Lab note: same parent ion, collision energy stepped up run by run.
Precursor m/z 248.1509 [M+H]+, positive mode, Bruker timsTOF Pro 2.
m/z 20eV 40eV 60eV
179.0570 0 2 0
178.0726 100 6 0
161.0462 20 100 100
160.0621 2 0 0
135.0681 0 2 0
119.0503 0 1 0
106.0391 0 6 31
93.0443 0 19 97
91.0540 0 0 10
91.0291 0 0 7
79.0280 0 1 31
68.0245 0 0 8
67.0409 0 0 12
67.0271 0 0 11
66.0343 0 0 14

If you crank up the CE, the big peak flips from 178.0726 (C7H8N5O+) to 161.0462 (C7H5N4O+).
Write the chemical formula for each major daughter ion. 178.0726 C7H8N5O+; 161.0462 C7H5N4O+; 67.0409 C4H5N+; 66.0343 C4H4N+. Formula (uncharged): C12H17N5O. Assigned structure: CCC(C)(C)NC(=O)c1nc2nccc(C)n2n1.
